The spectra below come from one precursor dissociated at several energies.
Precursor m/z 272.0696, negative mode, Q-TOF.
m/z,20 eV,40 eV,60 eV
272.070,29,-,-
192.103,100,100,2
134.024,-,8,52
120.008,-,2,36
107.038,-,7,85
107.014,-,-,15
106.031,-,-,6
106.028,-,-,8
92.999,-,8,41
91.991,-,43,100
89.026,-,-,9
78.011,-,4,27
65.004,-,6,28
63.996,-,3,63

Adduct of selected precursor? [M-H]-. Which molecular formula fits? C12H16ClNO4. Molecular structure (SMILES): C(C)(C)(C)CN(CC(=O)O)C(=O)c1ccc(Cl)o1.
